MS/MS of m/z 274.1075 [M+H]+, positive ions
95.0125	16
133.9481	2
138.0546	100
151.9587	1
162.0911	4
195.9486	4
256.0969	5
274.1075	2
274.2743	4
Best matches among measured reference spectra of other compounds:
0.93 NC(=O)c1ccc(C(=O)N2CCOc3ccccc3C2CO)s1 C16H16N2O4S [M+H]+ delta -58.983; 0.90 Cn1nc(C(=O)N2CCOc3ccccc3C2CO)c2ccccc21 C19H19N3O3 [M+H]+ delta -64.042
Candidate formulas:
C15H15NO4 (+0.4 ppm), C13H17F2NOS (+1.2 ppm), C10H18F3NO2S (-3.0 ppm), C10H16ClN5O2 (+3.6 ppm); 13 CHNOPSFCl formulas within 5 ppm
Formula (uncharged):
C15H15NO4
Detected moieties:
amide; alcohol; benzene ring; furan
Candidate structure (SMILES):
O=C(c1ccoc1)N1CCOc2ccccc2C1CO
Instrument:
Orbitrap ID-X
CE:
20% (normalized)
